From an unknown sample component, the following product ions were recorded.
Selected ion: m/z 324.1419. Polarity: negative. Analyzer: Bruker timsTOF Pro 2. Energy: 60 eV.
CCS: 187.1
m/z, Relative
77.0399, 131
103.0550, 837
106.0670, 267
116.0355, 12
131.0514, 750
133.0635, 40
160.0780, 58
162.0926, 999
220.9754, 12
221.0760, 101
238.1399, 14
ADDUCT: [M-H]-
NEUTRAL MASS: 325.1489
PRECURSOR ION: C17H20F2NO3-
FRAGMENTS: 162.0926 C10H12NO-; 103.0550 C8H7-; 77.0399 C6H5-
FORMULA: C17H21F2NO3
RDBE: 7
GROUPS: carboxylic acid; amide; benzene ring
SMILES: CN(C(=O)CCc1ccc(C(=O)O)cc1)C1CCC(F)(F)CC1
